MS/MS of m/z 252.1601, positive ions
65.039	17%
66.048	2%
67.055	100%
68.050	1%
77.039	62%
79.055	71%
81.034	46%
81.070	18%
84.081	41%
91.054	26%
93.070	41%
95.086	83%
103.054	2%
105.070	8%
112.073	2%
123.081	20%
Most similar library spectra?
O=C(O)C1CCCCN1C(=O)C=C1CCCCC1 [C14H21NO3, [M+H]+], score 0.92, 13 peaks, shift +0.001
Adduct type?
[M+H]+
How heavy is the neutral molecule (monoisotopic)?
251.1521
Predicted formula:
C14H21NO3
The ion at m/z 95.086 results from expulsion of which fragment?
C7H11NO3
Substructures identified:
carboxylic acid; amide; piperidine
Elucidated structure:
C1CCCCC1=CC(=O)N1CCCC(C(=O)O)C1
Instrument:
Bruker timsTOF Pro 2
CE:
60 eV
Collision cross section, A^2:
158.3
